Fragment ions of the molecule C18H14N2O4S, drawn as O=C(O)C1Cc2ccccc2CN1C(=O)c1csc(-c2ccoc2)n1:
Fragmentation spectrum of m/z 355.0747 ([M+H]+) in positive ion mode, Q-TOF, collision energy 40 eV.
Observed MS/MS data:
106.029 = 7; 122.007 = 2 [C6H4NS+]; 130.065 = 7 [C9H8N+]
132.081 = 15 [C9H10N+]; 150.001 = 14 [C7H4NOS+]; 177.996 = 100 [C8H4NO2S+]
179.993 = 6
